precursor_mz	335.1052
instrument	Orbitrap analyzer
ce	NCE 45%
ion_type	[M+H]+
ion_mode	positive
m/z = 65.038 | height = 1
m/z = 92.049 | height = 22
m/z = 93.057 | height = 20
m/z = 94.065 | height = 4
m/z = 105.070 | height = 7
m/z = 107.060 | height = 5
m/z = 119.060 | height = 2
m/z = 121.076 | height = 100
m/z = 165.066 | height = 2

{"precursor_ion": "C16H19N2O4S+", "fragments": "121.076 C7H9N2+, 107.060 C6H7N2+, 105.070 C8H9+, 93.057 C6H7N+, 92.049 C6H6N+", "formula": "C16H18N2O4S", "groups": "carboxylic acid, sulfonamide, benzene ring, pyridine", "smiles": "CCc1ccccc1S(=O)(=O)N(CC(=O)O)Cc1cccnc1"}
